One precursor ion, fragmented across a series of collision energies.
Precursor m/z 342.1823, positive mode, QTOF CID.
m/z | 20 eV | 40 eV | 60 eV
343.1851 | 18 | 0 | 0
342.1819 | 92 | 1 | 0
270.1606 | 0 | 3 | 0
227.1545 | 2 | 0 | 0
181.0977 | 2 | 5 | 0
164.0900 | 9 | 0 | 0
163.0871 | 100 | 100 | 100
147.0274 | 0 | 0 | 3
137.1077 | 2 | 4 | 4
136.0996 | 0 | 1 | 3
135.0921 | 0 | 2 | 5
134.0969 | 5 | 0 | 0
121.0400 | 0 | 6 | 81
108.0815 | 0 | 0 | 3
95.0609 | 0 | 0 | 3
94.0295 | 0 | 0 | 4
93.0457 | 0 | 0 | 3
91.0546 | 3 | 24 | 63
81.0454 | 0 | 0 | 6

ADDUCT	[M+H]+
FRAGMENTS	163.0871 C9H11N2O+, 121.0400 C6H5N2O+, 91.0546 C7H7+
FORMULA	C19H23N3O3
SMILES	CC1CCn2ncc(C(=O)N(Cc3ccccc3)C(C)C(=O)O)c2C1
